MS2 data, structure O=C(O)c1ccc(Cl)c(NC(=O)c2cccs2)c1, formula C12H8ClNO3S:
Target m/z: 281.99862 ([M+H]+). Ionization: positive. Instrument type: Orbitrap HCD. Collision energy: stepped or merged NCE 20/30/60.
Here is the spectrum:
91.01753:113 110.98963:999 172.02153:63 200.01649:73 228.01137:616 263.98784:548 281.99890:186
